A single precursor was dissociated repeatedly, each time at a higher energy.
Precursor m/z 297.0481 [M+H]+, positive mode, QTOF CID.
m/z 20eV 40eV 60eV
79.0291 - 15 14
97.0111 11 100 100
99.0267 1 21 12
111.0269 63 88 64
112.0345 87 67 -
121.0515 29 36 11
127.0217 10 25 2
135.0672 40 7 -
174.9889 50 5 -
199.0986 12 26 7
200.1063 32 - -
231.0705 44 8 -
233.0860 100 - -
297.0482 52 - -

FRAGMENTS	174.9889 C6H7O2S2+; 121.0515 C5H5N4+; 112.0345 C6H8S+; 111.0269 C6H7S+; 99.0267 C5H7S+; 97.0111 C5H5S+; 79.0291 C4H3N2+
FORMULA	C11H12N4O2S2
SMILES	S(=O)(=O)(Nc1nn(C)cc1C#N)c1cc(C)c(C)s1
NAME	N-(4-cyano-1-methyl-1H-pyrazol-3-yl)-4,5-dimethylthiophene-2-sulfonamide
